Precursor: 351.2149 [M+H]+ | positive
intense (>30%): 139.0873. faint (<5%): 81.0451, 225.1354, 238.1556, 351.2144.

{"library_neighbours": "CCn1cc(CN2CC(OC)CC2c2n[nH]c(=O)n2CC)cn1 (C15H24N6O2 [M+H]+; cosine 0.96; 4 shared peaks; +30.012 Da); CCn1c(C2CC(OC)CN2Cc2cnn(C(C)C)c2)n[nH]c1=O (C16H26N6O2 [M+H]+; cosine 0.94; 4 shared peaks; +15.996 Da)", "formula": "C16H26N6O3", "smiles": "CCn1c(C2CC(OC)CN2Cc2cnn(CCOC)c2)n[nH]c1=O", "instrument": "Bruker timsTOF Pro 2", "collision_energy": "20 eV", "ccs": "182.7"}
